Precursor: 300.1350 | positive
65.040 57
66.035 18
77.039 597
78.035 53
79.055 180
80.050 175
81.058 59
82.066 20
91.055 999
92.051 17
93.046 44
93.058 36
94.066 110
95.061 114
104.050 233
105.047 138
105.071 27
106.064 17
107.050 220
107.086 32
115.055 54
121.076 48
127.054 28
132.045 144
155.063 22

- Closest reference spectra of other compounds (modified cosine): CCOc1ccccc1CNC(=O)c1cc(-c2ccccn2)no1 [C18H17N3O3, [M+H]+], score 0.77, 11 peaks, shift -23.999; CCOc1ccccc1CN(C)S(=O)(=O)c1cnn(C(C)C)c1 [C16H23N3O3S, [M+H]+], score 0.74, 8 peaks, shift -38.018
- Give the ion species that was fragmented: [M+H]+
- Neutral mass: 299.1270
- Which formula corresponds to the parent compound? C16H17N3O3
- Structure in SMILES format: c1c(NC(=O)c2c(C3CC3)cnn2C)ccc(C)c1C(=O)O
- Which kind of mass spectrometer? Bruker timsTOF Pro 2
- Energy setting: 60 eV
- Collision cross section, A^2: 168.0
